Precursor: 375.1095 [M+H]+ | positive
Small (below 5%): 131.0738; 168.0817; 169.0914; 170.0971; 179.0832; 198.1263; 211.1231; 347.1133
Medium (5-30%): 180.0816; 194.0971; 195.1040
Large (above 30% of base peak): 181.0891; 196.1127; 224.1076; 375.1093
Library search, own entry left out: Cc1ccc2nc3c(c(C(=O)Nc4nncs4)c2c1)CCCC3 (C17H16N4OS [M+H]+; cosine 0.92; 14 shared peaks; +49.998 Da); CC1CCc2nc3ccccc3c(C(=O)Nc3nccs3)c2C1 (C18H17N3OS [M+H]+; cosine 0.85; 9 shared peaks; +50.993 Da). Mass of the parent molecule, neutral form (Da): 374.1013. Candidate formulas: C18H16F2N4OS (+2.5 ppm), C15H29Cl2O2PS (+5.2 ppm), C15H20F2N4OS2 (-6.5 ppm), C20H19FO4S (+9.1 ppm), C18H21F3OS2 (+9.7 ppm); 139 CHNOPSFCl formulas within 10 ppm. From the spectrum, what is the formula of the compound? C18H16F2N4OS. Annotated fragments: 224.1076 C15H14NO+; 198.1263 C14H16N+. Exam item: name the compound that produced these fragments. N-[5-(difluoromethyl)-1,3,4-thiadiazol-2-yl]-7-methyl-1,2,3,4-tetrahydroacridine-9-carboxamide. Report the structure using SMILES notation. Cc1ccc2nc3c(c(C(=O)Nc4nnc(C(F)F)s4)c2c1)CCCC3. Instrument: Bruker timsTOF Pro 2. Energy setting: stepped 20/40/60 eV. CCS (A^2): 188.9.
